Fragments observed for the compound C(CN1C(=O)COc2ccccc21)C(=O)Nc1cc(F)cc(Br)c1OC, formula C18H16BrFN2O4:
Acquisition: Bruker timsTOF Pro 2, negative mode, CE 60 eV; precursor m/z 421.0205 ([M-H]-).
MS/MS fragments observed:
> [78.9195, 14] = Br-
> [92.0499, 3] = C6H6N-
> [93.0350, 7] = C6H5O-
> [118.0304, 34]
> [120.0456, 100] = C7H6NO-
> [148.0407, 54] = C8H6NO2-
> [229.9250, 19]
Ion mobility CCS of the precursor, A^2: 184.7
